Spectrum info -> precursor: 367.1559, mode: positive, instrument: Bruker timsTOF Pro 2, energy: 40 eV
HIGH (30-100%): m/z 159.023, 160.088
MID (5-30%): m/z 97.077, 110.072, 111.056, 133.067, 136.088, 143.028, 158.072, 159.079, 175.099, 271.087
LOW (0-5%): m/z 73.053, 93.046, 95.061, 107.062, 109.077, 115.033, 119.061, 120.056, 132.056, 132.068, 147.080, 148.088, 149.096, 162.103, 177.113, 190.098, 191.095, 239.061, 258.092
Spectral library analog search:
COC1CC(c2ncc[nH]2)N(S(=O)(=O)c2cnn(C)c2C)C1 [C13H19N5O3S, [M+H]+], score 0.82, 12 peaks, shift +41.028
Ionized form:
[M+H]+
Formula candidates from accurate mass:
C13H24F5N2O2P (-2.5 ppm), C23H26S2 (+2.8 ppm), C15H22N6O3S (+3.3 ppm), C12H24ClFN8S (-8.5 ppm); 88 CHNOPSFCl formulas within 10 ppm
Give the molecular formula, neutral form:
C15H22N6O3S
Structural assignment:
COC1CC(c2nc(C3CC3)n[nH]2)N(S(=O)(=O)c2cnn(C)c2C)C1
